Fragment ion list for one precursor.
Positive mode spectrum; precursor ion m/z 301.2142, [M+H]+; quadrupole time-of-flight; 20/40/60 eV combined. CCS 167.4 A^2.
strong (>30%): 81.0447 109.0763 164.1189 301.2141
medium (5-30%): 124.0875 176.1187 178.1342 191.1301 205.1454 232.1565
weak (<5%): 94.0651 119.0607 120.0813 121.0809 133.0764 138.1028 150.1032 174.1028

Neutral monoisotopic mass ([M+H]+): 301.2142 - 1.0073 = 300.2069 Da
Neutral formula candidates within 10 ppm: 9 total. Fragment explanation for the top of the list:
C13H25FN6O -1.5 ppm, 80%
C16H24N6 +2.3 ppm, 99%
C15H29ClN4 -3.8 ppm, 60%
C15H28N2O4 +6.7 ppm, 54%
C13H28N6S -9.0 ppm, 80%
Looks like C16H24N6 is the answer: fragments fit, +2.3 ppm, RDBE 8.
Diagnostic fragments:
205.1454 C11H17N4+, loss of C5H8N2
191.1301 C10H15N4+, loss of C6H10N2
178.1342 C10H16N3+, loss of C6H9N3
176.1187 C10H14N3+, loss of C6H11N3
164.1189 C9H14N3+, loss of C7H11N3
124.0875 C6H10N3+, loss of C10H15N3
109.0763 C6H9N2+, loss of C10H16N4
94.0651 C6H8N+, loss of C10H17N5
81.0447 C4H5N2+, loss of C12H20N4
Candidate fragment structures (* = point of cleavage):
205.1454 *CN1CCCC1c1ccc(N(C)C)nn1
191.1301 *N1CCCC1c1ccc(N(C)C)nn1
178.1342 *C1CCCN1Cc1ccnn1CC
176.1187 *C1CCCN1Cc1ccnn1CC
The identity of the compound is CCn1nccc1CN1CCCC1c1ccc(N(C)C)nn1, formula C16H24N6.
